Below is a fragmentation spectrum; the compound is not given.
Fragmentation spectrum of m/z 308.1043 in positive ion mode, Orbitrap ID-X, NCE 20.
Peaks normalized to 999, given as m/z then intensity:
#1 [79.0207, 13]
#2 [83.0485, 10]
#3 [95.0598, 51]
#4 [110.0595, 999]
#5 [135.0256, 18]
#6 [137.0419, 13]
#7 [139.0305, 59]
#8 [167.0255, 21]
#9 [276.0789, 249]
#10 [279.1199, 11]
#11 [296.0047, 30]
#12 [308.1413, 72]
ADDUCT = [M+H]+
FORMULA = C16H18ClNO3
GROUPS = amide; methoxy; benzene ring; furan; aryl chloride
SMILES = COC(CNC(=O)CCc1cccc(Cl)c1)c1ccco1
